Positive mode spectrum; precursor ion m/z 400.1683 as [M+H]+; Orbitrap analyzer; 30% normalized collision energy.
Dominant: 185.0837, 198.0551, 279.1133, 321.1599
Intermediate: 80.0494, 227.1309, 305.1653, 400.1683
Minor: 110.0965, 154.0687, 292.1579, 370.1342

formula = C21H25N3O3S
groups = amide, benzene ring, pyridine, pyrrolidine
smiles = CN=S1(=O)CCCC2(CCCN2C(=O)c2cccc(Oc3ccccn3)c2)C1
